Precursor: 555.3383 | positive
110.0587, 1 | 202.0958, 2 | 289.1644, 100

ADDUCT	[2M+Na]+
NEUTRAL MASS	266.1743
FORMULA	C13H22N4O2
FRAGMENTS	289.1644 C13H22N4NaO2+
GROUPS	alcohol, urea, pyrrolidine, pyrazole
SMILES	n1(CCC(C)C)ccc(NC(=O)N2CCC(O)C2)n1
INSTRUMENT	Bruker timsTOF Pro 2
COLLISION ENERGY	40 eV
CCS	234.0
